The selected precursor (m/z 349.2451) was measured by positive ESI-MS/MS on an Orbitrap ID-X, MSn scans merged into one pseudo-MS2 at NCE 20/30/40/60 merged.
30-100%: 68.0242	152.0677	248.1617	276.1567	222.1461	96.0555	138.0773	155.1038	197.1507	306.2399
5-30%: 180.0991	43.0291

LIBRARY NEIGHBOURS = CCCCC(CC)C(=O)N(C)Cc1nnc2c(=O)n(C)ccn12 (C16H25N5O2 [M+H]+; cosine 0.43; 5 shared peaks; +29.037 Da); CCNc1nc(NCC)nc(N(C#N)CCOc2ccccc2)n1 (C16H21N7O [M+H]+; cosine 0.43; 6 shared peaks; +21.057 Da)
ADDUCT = [M+H]+
FORMULA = C16H28N8O
FRAGMENTS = 276.1567 C12H18N7O+, 248.1617 C11H18N7+, 222.1461 C9H16N7+, 197.1507 C8H17N6+, 138.0773 C5H8N5+
SMILES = CCNc1nc(NC(C)C)nc(N(C#N)C(C)C(=O)N(CC)CC)n1
